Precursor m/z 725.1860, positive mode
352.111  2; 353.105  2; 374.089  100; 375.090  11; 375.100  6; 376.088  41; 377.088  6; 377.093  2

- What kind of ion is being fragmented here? [2M+Na]+
- Exact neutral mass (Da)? 351.0986
- So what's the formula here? C16H18ClN3O4
- Instrument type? Bruker timsTOF Pro 2
- Energy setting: 40 eV
- CCS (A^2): 243.4
